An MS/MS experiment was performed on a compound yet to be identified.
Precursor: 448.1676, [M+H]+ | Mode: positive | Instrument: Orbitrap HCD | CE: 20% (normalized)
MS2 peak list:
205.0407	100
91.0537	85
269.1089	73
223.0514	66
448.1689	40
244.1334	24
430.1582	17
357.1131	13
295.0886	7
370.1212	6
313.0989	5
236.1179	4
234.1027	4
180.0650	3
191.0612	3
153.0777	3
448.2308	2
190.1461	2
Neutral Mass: 447.1594
Precursor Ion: C25H23FN3O4+
Fragments: 430.1582 C25H21FN3O3+, 295.0886 C17H12FN2O2+, 269.1089 C16H14FN2O+
Neutral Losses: H2O (water) to 430.1582
Formula: C25H22FN3O4
Rdbe: 16
Groups: amide, methoxy, benzene ring, pyrazole, aryl fluoride
Smiles: COc1ccc(OC)c(NC(=O)c2nn(-c3ccc(F)cc3)cc2OCc2ccccc2)c1
